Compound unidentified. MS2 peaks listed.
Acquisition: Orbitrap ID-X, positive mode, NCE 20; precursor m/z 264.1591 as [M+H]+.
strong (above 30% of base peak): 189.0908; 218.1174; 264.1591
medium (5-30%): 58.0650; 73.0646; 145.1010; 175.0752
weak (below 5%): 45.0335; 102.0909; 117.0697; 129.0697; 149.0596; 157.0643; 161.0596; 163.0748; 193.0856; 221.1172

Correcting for [M+H]+, the parent compound comes out at 264.1591 - 1.0073 = 263.1518 Da.
Candidates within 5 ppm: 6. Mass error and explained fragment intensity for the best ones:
C15H21NO3 -1.2 ppm, 100%
C9H22N5O2P +2.7 ppm, 94%
C8H18FN7O2 +4.6 ppm, 98%
Peak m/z 221.1172 is consistent with C13H17O3+, a subformula of C15H21NO3 but not of C8H18FN7O2.
Fragment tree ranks C15H21NO3 first (-1.2 ppm, RDBE 6).
Fragment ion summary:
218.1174 C13H16NO2+, loss of ethanol (C2H6O)
189.0908 C12H13O2+, loss of C3H9NO
175.0752 C11H11O2+, loss of C4H11NO
73.0646 C4H9O+, loss of C11H13NO2
58.0650 C3H8N+, loss of C12H14O3
Solution: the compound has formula C15H21NO3 and SMILES CCOC1CCNC(c2ccc(C(=O)OC)cc2)C1.
